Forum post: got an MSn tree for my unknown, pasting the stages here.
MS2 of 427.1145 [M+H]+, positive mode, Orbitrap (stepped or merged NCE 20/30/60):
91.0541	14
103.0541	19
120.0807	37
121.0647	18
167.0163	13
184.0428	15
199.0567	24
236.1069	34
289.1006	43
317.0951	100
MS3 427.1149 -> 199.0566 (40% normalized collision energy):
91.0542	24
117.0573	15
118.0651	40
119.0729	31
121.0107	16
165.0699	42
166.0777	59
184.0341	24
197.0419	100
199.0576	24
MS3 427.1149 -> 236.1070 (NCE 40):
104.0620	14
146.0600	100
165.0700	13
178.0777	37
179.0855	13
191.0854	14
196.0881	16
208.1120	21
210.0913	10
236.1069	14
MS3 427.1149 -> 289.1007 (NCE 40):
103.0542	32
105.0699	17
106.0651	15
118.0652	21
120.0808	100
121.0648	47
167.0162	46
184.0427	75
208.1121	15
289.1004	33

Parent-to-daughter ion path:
C22H23N2O3S2+ -(C6H9NO2S2)-> C16H14NO+
C22H23N2O3S2+ -(C7H6OS)-> C15H17N2O2S+
Formula: C22H22N2O3S2
Class: Benzenesulfonamides
Smiles: c1cc(S(N)(=O)=O)ccc1CCNC(=O)C(Sc1ccccc1)c1ccccc1
